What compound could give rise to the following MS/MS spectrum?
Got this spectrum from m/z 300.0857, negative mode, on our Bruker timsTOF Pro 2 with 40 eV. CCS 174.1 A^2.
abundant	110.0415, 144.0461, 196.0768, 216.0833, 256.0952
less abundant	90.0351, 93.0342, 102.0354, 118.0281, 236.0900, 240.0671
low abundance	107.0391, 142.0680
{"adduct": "[M-H]-", "neutral_mass": "301.0926", "precursor_ion": "C14H13F3NO3-", "fragments": "256.0952 C13H13F3NO-; 196.0768 C13H10NO-; 110.0415 C6H5FN-", "neutral_losses": "CO2 (carbon dioxide) to 256.0952", "formula": "C14H14F3NO3", "rdbe": "7", "groups": "carboxylic acid; amide; benzene ring; aryl fluoride", "name": "3-(4,4-difluorocyclohexaneamido)-4-fluorobenzoic acid", "smiles": "O=C(O)c1ccc(F)c(NC(=O)C2CCC(F)(F)CC2)c1"}
